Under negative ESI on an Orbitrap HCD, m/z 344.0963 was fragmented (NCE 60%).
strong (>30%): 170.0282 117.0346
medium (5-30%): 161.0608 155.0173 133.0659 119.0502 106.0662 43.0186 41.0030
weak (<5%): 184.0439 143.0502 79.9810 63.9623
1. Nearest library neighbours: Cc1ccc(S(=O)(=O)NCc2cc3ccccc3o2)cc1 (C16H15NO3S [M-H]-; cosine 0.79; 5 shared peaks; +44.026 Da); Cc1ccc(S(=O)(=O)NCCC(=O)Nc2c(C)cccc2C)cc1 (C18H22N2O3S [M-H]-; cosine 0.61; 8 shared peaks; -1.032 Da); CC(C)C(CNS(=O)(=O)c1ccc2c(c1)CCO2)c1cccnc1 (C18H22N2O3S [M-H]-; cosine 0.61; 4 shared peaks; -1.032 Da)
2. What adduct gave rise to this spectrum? [M-H]-
3. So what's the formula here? C18H19NO4S
4. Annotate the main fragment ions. 170.0282 C7H8NO2S-; 161.0608 C10H9O2-; 117.0346 C8H5O-
5. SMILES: Cc1cccc(S(=O)(=O)NCCC(O)c2cc3ccccc3o2)c1
